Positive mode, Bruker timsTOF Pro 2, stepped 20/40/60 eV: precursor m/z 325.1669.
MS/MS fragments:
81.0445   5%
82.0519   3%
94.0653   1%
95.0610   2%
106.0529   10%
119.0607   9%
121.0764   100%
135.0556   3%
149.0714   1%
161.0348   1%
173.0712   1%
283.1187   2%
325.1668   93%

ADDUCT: [M+H]+
FRAGMENTS: 135.0556 C7H7N2O+; 121.0764 C7H9N2+; 119.0607 C7H7N2+; 106.0529 C6H6N2+; 81.0445 C4H5N2+
FORMULA: C18H20N4O2
RDBE: 11
GROUPS: benzene ring, imidazole
SMILES: c1(OCCC)cccc(-c2noc(C3CCCc4nccn43)n2)c1
